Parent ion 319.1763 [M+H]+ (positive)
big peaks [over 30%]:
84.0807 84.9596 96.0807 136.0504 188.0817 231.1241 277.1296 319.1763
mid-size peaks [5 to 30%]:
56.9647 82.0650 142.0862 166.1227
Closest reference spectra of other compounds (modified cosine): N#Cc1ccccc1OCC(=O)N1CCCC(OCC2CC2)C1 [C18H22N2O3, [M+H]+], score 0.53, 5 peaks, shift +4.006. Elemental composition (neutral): C16H22N4O3. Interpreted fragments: 277.1296 C13H17N4O3+, 231.1241 C12H15N4O+, 188.0817 C10H10N3O+, 166.1227 C10H16NO+, 142.0862 C7H12NO2+, 136.0504 C6H6N3O+, 96.0807 C6H10N+, 84.0807 C5H10N+. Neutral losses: C3H6 (propene) to 277.1296. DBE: 8. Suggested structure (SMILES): CCCOCC(=O)N1CCC(n2c(=O)[nH]c3cccnc32)CC1. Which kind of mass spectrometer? Orbitrap ID-X, MSn scans merged into one pseudo-MS2. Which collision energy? merged NCE 20/30/40/60.
